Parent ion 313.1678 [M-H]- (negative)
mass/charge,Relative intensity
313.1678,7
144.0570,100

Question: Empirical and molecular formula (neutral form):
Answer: C17H22N4O2
Question: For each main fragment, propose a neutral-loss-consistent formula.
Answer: 144.0570 C8H6N3-
Question: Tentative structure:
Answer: CC1CN(C(=O)CCNc2ncnc3ccccc23)CC(C)O1
Question: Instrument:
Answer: Bruker timsTOF Pro 2
Question: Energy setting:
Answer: 20 eV
Question: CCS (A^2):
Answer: 174.1
